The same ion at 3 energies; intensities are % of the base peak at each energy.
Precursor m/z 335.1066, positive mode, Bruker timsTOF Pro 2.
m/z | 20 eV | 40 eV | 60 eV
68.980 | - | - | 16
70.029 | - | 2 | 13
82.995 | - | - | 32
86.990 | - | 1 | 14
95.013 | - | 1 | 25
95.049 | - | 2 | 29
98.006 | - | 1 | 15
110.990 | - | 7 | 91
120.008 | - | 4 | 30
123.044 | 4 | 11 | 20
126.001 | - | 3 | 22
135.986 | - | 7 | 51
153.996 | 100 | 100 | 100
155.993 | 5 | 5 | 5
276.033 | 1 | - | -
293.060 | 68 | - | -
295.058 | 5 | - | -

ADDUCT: [M+H]+
FRAGMENTS: 153.996 C6H4NO2S+, 135.986 C6H2NOS+, 126.001 C5H4NOS+, 123.044 C7H7O2+, 110.990 C5H3OS+, 98.006 C4H4NS+, 95.049 C6H7O+, 82.995 C4H3S+
FORMULA: C16H18N2O4S
SMILES: COc1ccc(OC(C)C)c(NC(=O)c2cc(C(N)=O)cs2)c1
